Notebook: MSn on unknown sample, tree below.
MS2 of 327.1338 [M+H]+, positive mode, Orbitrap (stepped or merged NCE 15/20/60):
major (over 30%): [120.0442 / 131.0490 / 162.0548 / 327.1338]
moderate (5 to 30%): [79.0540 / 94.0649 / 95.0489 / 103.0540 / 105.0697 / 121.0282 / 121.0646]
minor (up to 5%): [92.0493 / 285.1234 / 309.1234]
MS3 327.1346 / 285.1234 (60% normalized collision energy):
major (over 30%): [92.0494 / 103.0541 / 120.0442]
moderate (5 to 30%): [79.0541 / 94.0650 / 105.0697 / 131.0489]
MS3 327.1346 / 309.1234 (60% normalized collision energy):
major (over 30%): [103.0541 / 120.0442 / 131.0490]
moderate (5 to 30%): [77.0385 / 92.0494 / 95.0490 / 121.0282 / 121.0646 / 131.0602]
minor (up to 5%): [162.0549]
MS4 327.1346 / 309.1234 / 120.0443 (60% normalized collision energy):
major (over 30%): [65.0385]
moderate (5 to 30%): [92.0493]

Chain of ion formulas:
C18H19N2O4+, minus C2H2O gives C16H17N2O3+
C18H19N2O4+, minus H2O gives C18H17N2O3+, minus C11H11NO2 gives C7H6NO+
Q: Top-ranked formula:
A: C18H18N2O4
Q: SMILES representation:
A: c1(C(=O)NCCc2ccc(C(=O)O)cc2)ccc(NC(C)=O)cc1
